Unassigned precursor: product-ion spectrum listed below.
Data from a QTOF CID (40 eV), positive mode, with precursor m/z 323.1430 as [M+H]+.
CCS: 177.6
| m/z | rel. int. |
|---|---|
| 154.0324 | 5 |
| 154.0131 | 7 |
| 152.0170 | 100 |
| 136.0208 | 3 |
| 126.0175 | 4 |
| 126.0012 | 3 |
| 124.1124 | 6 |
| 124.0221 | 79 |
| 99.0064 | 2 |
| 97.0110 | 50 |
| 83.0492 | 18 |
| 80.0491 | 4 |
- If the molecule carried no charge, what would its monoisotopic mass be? 322.1351
- Note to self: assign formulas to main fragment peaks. 154.0324 C7H8NOS+; 152.0170 C7H6NOS+; 124.1124 C8H14N+; 124.0221 C6H6NS+; 83.0492 C5H7O+; 80.0491 C5H6N+
- State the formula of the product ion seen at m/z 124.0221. C6H6NS+
- Which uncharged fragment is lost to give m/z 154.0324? C9H15NO2
- Which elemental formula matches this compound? C16H22N2O3S
- IHD? 7
- Top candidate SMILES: CCC1CN(C(=O)c2scnc2C2CC2)CC2(CCOC2)O1
- Name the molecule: 9-(4-cyclopropyl-1,3-thiazole-5-carbonyl)-7-ethyl-2,6-dioxa-9-azaspiro[4.5]decane
